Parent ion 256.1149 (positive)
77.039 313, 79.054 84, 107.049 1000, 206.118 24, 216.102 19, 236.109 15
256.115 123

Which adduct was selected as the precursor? [M+H]+. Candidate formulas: C8H13N7O3 (-1.4 ppm), C13H15F2NO2 (+2.1 ppm), C8H16ClF2N5 (+5.5 ppm), C10H22ClNO2S (+6.5 ppm), C6H12F3N7O (+8.2 ppm); 15 CHNOPSFCl formulas within 10 ppm. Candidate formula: C13H15F2NO2. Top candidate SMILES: c1c(O)cccc1CN(C)C(=O)C1C(C)C1(F)F. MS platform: Bruker timsTOF Pro 2. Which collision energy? stepped 20/40/60 eV. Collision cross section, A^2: 153.3.
